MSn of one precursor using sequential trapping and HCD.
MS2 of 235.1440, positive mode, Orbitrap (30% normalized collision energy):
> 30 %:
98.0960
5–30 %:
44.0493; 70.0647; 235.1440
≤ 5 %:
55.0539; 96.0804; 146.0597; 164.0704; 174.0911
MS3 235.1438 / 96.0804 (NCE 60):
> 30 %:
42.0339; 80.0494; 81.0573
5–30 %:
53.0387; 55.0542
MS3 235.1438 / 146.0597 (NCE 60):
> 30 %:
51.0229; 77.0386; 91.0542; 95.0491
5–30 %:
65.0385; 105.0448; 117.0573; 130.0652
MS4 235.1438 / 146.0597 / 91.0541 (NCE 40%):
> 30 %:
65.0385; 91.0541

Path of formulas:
C13H19N2O2+, minus C7H9NO2 gives C6H10N+
C13H19N2O2+, minus C4H11NO gives C9H8NO+, minus C2HNO gives C7H7+
- Which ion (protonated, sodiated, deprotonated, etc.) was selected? [M+H]+
- So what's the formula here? C13H18N2O2
- Annotation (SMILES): CN1CCC(Nc2ccccc2C(=O)O)CC1
